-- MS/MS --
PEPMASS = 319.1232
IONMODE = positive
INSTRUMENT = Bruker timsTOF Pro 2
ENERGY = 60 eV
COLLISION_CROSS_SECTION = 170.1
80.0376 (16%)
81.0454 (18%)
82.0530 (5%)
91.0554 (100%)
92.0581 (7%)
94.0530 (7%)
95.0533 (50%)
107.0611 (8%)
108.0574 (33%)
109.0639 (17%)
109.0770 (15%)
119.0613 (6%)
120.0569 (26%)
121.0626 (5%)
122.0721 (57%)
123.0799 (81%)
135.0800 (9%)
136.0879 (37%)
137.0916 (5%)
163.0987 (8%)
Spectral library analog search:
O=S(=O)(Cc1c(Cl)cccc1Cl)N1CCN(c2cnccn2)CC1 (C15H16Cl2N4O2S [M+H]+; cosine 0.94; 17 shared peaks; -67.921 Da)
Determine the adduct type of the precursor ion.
[M+H]+
How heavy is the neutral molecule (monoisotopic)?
318.1150
Elemental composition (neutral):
C15H18N4O2S
Write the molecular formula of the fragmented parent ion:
C15H19N4O2S+
Determine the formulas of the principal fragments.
136.0879 C7H10N3+; 122.0721 C6H8N3+; 91.0554 C7H7+
Fragment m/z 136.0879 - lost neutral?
C8H9NO2S
Report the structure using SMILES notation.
O=S(=O)(Cc1ccccc1)N1CCN(c2cnccn2)CC1
